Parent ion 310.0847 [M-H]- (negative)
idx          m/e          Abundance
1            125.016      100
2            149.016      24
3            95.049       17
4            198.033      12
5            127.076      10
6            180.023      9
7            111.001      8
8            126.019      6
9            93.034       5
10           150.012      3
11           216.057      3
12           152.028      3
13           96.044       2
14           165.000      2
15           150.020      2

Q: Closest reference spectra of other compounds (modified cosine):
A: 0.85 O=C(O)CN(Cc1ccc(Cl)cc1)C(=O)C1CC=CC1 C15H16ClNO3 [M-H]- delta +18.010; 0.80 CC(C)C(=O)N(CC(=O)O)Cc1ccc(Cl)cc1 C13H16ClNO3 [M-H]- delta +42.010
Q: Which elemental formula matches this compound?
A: C15H18ClNO4
Q: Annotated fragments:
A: 198.033 C9H9ClNO2-, 180.023 C9H7ClNO-, 127.076 C7H11O2-, 125.016 C7H6Cl-, 95.049 C6H7O-
Q: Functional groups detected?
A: carboxylic acid, amide, methoxy, benzene ring, aryl chloride
Q: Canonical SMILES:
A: COC1CC(C(=O)N(CC(=O)O)Cc2ccc(Cl)cc2)C1
Q: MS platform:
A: Bruker timsTOF Pro 2
Q: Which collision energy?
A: 40 eV
Q: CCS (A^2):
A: 189.9
